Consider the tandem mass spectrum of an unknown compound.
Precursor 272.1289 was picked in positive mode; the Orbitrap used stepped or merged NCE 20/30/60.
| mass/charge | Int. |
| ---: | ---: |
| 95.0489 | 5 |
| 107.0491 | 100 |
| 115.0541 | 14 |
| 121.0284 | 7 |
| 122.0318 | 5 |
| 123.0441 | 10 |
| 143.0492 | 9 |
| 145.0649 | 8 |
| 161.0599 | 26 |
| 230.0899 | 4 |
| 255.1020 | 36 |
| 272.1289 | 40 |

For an [M+H]+ ion, the uncharged species has mass 272.1289 - 1.0073 = 271.1216 Da.
Searched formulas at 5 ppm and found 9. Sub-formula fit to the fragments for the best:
C9H23ClN3O2P -0.1 ppm, 32%
C9H17N7OS +0.3 ppm, 81%
C13H18FNO4 -1.3 ppm, 70%
C7H19FN5O3P +2.5 ppm, 42%
C16H17NO3 +2.9 ppm, 96%
m/z 143.0492 is explained by C16H17NO3 as C10H7O+; no subformula of C9H17N7OS matches it.
Consensus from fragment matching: C16H17NO3 (+2.9 ppm error, RDBE 9).
Explaining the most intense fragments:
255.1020 C16H15O3+, loss of ammonia (H3N)
161.0599 C10H9O2+, loss of C6H9NO
145.0649 C10H9O+, loss of C6H9NO2
143.0492 C10H7O+, loss of C6H11NO2
123.0441 C7H7O2+, loss of C9H11NO
115.0541 C9H7+, loss of C7H11NO3
107.0491 C7H7O+, loss of C9H11NO2; hydroxybenzyl
Conclusion: Norcoclaurine, C16H17NO3, Oc1cc2c(cc1O)CCNC2Cc1ccc(O)cc1.
Compound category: Organoheterocyclic compounds > Isoquinolines and derivatives > Benzylisoquinolines
